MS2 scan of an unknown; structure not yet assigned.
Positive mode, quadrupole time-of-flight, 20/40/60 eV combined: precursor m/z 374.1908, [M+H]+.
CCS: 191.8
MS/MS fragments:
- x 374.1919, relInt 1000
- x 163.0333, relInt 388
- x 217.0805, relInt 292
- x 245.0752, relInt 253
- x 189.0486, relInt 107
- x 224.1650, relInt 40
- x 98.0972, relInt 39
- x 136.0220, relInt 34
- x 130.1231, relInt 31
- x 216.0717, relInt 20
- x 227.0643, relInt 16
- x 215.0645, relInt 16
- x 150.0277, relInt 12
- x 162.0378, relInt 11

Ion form [M+H]+; neutral M computed as 374.1908 - 1.0073 = 373.1835.
Of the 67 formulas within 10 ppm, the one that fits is C20H27N3O2S (+3.0 ppm, RDBE 9).
Here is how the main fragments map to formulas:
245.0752 C13H13N2OS+, loss of C7H15NO
224.1650 C13H22NO2+, loss of C7H6N2S
217.0805 C12H13N2S+, loss of C8H15NO2
189.0486 C10H9N2S+, loss of C10H19NO2
163.0333 C8H7N2S+, loss of C12H21NO2
136.0220 C7H6NS+, loss of C13H22N2O2
98.0972 C6H12N+, loss of C14H16N2O2S
Output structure COCC1CCN(C(=O)C2CCN(c3nc4ccccc4s3)CC2)CC1, formula C20H27N3O2S.
